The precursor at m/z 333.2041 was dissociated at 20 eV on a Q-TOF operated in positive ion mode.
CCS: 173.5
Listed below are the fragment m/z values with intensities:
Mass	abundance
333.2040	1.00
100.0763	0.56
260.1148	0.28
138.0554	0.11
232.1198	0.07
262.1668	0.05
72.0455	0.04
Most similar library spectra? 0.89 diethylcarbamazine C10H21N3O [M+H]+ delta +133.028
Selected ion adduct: [M+H]+
Which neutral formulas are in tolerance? C21H29FS (-1.7 ppm), C16H24N6O2 (+2.3 ppm), C13H28ClF3N4 (+4.1 ppm), C13H28N6O2S (-7.9 ppm), C24H25F (+8.4 ppm); 28 CHNOPSFCl formulas within 10 ppm
Which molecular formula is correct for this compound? C16H24N6O2
Elemental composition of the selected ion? C16H25N6O2+
Main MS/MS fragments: 260.1148 C12H14N5O2+, 232.1198 C11H14N5O+, 100.0763 C5H10NO+, 72.0455 C3H6NO+
Determine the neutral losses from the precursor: C4H11N (diethylamine) to 260.1148
Can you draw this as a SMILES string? C1CC(c2nc(-c3nccn3C)no2)CCN1C(=O)N(CC)CC
